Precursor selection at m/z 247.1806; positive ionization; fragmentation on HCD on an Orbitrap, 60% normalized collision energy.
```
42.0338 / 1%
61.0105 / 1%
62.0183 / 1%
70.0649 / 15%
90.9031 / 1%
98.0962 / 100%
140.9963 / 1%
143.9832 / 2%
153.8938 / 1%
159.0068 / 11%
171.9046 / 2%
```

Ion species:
[M+H]+
neutral_monoisotopic_mass:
246.1732
Chemical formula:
C15H22N2O
Fragment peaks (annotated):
98.0962 C6H12N+, 70.0649 C4H8N+
Please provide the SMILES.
Cc1cccc(C)c1NC(=O)C1CCCCN1C
Assigned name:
mepivacaine
